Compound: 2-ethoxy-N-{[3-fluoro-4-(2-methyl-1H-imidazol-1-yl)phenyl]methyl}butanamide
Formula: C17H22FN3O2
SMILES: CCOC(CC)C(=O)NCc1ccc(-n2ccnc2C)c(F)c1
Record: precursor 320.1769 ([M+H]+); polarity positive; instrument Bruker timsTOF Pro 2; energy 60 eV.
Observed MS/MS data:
pic 81.045 / 24 = C4H5N2+,
pic 101.039 / 4,
pic 107.029 / 4 = C7H4F+,
pic 108.037 / 6 = C7H5F+,
pic 109.045 / 9 = C7H6F+,
pic 122.053 / 10,
pic 128.050 / 4,
pic 134.041 / 2 = C8H5FN+,
pic 135.048 / 30 = C8H6FN+,
pic 148.056 / 73,
pic 175.067 / 9 = C10H8FN2+,
pic 176.075 / 10 = C10H9FN2+,
pic 189.084 / 3 = C11H10FN2+,
pic 190.091 / 100 = C11H11FN2+,
pic 204.094 / 21 = C11H11FN3+,
pic 216.094 / 8 = C12H11FN3+,
pic 232.089 / 4 = C12H11FN3O+,
pic 234.104 / 4 = C12H13FN3O+,
pic 260.119 / 4 = C14H15FN3O+,
pic 262.099 / 5 = C13H13FN3O2+
